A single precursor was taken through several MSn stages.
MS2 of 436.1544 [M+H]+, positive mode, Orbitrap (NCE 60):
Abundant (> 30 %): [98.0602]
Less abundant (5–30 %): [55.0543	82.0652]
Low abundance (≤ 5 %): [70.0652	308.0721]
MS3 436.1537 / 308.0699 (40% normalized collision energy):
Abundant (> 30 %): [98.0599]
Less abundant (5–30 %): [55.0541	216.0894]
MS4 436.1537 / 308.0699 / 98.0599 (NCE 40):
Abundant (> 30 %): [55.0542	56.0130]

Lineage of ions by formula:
C20H26N3O6S+, minus C7H12O2 gives C13H14N3O4S+, minus C8H6N2O3S gives C5H8NO+
Q: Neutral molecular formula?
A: C20H25N3O6S
Q: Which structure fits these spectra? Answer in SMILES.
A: CCOC(=O)C1CCN(S(=O)(=O)c2ccc3onc(C(=O)N4CCCC4)c3c2)CC1
Q: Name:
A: ETHYL 1-{[3-(PYRROLIDINE-1-CARBONYL)-1,2-BENZOXAZOL-5-YL]SULFONYL}PIPERIDINE-4-CARBOXYLATE
